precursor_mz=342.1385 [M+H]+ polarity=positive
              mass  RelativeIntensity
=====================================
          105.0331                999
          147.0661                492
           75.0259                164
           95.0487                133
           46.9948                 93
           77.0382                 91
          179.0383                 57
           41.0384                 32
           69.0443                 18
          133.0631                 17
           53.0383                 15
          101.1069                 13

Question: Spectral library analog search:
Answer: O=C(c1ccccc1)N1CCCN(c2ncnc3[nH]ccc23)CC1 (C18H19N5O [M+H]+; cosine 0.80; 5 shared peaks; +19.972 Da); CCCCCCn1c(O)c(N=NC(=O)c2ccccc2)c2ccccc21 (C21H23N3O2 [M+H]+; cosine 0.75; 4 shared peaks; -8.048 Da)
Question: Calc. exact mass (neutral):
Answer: 341.1310
Question: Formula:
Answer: C17H19N5OS
Question: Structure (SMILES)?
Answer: CC(C)Sc1ccc2nnc(CCNC(=O)c3ccccc3)n2n1
Question: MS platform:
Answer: Orbitrap ID-X
Question: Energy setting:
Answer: 60% (normalized)
